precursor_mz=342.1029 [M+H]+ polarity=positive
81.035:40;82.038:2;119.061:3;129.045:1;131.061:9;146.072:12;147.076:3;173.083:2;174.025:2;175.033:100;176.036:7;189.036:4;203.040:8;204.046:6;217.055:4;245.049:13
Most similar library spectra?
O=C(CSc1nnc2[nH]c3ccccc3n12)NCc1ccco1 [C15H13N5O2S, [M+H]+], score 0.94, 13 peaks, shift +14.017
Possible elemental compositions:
C16H15N5O2S (+2.9 ppm), C13H21F2NO3S2 (+7.4 ppm), C17H16N3O3P (+7.9 ppm); 82 CHNOPSFCl formulas within 10 ppm
Formula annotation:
C16H15N5O2S
Annotate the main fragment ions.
245.049 C11H9N4OS+, 203.040 C9H7N4S+, 81.035 C5H5O+
Equivalents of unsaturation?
12
Functional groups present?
amide; thioether; benzene ring; furan; imidazole
Structure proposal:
Cn1c2ccccc2n2c(SCC(=O)NCc3ccco3)nnc12
MS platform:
Bruker timsTOF Pro 2
Collision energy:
40 eV
Collision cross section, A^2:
181.6
